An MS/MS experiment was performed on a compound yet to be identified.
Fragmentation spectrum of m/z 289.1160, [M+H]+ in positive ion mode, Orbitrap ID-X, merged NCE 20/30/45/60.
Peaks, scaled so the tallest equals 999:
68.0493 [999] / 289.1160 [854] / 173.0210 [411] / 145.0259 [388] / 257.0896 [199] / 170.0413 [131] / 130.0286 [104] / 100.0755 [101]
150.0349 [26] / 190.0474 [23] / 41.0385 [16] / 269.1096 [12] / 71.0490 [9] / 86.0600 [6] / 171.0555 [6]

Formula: C13H15F3N2O2
Smiles: COC1CNCC1NC(=O)c1ccccc1C(F)(F)F
